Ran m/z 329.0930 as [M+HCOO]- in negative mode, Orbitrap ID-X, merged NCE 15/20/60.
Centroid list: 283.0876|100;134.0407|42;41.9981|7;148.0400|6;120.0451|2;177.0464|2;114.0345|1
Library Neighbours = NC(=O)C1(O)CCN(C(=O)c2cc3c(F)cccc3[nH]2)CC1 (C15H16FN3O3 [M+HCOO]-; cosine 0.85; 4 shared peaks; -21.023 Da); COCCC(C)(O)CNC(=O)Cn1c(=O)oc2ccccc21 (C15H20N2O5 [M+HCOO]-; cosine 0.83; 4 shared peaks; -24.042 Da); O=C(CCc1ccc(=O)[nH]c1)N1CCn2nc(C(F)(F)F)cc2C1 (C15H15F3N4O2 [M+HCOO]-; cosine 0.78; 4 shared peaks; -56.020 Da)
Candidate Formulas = C11H14ClFN6 (-1.6 ppm), C10H18ClFN2O4 (+3.1 ppm), C9H18FN2O5P (+3.7 ppm), C16H13FN2O2 (-4.6 ppm); 18 CHNOPSFCl formulas within 5 ppm
Formula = C16H13FN2O2
Rdbe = 11
Groups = amide, phenol, benzene ring, indole, aryl fluoride
Smiles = O=C(NCc1cccc(O)c1)c1cc2cc(F)ccc2[nH]1
